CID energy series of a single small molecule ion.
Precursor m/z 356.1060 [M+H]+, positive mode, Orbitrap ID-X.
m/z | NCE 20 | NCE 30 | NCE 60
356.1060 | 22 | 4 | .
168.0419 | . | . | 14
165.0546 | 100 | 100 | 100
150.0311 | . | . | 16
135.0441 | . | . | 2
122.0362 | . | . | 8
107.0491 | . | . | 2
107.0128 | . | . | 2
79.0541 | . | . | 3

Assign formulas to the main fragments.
165.0546 C9H9O3+, 150.0311 C8H6O3+
Which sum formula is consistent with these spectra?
C18H17N3O3S
Compound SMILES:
COc1cccc(OC)c1C(=O)Nc1nnc(-c2ccccc2C)s1
